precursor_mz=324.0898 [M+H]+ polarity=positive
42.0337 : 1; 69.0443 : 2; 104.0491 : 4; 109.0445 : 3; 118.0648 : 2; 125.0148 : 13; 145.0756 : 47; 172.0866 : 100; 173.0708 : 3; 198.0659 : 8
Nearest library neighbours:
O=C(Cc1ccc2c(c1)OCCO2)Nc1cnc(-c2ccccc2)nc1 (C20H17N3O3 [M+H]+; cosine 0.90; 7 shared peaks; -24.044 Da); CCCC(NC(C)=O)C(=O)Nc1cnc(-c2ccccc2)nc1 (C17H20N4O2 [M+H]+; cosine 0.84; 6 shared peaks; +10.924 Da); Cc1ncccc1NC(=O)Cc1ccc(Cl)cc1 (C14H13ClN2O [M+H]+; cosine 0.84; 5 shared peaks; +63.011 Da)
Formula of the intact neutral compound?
C18H14ClN3O
Identify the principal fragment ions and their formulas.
198.0659 C11H8N3O+, 172.0866 C10H10N3+, 125.0148 C7H6Cl+, 104.0491 C7H6N+
Motif-indicating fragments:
125.0148 = chlorobenzyl
SMILES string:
c1(Cl)ccc(CC(=O)Nc2cnc(-c3ccccc3)nc2)cc1
Instrument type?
Orbitrap ID-X
Collision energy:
NCE 60%
